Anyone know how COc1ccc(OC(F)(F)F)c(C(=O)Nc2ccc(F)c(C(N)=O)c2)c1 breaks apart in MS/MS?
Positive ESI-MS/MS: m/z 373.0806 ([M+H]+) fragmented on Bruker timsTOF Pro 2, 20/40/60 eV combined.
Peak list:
strong (>30%): 151.0396 219.0266 [C9H6F3O3+] 227.0383 353.0753 [C16H12F3N2O4+] 356.0547 [C16H10F4NO4+] 373.0815 [C16H13F4N2O4+]
medium (5-30%): 77.0387 [C6H5+] 95.0296 [C6H4F+] 95.0496 [C6H7O+] 110.0167 123.0446 [C7H7O2+] 125.0402 [C7H6FO+] 153.0357 171.0486 199.0435 [C9H7F2NO2+] 201.0587 242.0619 244.0670 270.0556 [C15H9FNO3+] 333.0690 [C16H11F2N2O4+]
Collision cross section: 181.8
